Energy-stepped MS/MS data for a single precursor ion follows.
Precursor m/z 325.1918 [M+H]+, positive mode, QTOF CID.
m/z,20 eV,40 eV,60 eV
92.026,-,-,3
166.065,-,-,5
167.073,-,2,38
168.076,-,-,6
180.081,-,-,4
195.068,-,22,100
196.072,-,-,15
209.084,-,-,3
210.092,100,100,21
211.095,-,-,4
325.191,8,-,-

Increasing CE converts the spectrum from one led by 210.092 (C14H12NO+) to one led by 195.068 (C13H9NO+).
Determine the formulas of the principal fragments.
210.092 C14H12NO+, 195.068 C13H9NO+, 167.073 C12H9N+
Best-fit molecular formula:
C20H24N2O2
Report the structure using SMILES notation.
CC(NC(=O)c1ccccc1N(C)c1ccccc1)C1CCCO1
Proposed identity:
2-[methyl(phenyl)amino]-N-[1-(oxolan-2-yl)ethyl]benzamide
